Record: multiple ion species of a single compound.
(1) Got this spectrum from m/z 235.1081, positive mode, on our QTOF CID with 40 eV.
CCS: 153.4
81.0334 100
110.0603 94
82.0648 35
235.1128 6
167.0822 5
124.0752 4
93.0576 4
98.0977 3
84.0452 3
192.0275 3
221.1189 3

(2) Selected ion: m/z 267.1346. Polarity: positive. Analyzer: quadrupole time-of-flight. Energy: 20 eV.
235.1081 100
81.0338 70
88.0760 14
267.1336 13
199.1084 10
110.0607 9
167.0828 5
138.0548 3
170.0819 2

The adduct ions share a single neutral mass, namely 266.1270 from 235.1081 as [M+H-CH3OH]+, 266.1273 from 267.1346 as [M+H]+.
Formula	C13H18N2O4
Fragments	from the [M+H-CH3OH]+ precursor, 167.0822 C8H11N2O2+; 124.0752 C7H10NO+; 110.0603 C6H8NO+; 82.0648 C5H8N+; 81.0334 C5H5O+
Smiles	C1(=O)CC(C(=O)NCc2ccco2)CN1CCOC
